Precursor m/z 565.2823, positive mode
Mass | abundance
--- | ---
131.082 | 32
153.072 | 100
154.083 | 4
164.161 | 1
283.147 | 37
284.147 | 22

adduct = [2M+H]+
formula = C14H19FN2O3
precursor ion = C28H39F2N4O6+
fragments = 131.082 C5H11N2O2+
smiles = CC(NC(=O)C1CC(O)CN1)c1cc(F)ccc1OC
instrument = Bruker timsTOF Pro 2
collision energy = 40 eV
ccs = 220.2
